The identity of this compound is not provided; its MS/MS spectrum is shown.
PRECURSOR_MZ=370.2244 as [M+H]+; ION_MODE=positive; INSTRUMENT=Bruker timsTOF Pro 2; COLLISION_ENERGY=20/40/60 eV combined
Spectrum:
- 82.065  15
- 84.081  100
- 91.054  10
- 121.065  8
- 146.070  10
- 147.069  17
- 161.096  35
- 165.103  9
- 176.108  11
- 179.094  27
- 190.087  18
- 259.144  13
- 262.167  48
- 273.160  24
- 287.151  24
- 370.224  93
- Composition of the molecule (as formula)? C20H27N5O2
- Structure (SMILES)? COc1ccccc1C1CCCN1C(=O)c1nnn(C2CCNCC2)c1C
